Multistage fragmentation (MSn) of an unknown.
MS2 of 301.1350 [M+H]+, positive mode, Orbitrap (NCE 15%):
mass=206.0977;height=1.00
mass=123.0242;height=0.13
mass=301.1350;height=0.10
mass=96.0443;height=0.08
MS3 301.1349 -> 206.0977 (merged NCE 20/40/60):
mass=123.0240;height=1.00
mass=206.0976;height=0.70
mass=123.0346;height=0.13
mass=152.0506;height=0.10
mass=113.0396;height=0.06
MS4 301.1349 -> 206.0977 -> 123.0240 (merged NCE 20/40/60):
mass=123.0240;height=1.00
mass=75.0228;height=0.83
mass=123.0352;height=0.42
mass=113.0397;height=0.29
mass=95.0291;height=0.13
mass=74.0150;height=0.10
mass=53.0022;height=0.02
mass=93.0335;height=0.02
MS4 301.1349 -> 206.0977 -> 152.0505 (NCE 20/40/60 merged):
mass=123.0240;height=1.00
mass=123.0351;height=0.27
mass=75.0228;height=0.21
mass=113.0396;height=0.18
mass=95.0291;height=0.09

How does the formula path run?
C17H18FN2O2+ -(C5H5NO)-> C12H13FNO+ -(C5H9N)-> C7H4FO+
C17H18FN2O2+ -(C5H5NO)-> C12H13FNO+ -(C4H6)-> C8H7FNO+
Q: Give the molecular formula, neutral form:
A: C17H17FN2O2
Q: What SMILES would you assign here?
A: O=C(c1ccccc1F)N1CCC(Oc2ccccn2)CC1
